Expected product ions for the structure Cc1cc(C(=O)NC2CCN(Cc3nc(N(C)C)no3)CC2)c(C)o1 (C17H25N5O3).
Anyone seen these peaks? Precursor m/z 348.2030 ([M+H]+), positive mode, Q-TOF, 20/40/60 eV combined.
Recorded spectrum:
81.0340[5]
105.0704[7]
123.0446[100]
175.0871[9]
192.1027[18]
231.1499[11]
235.1447[51]
348.2036[20]
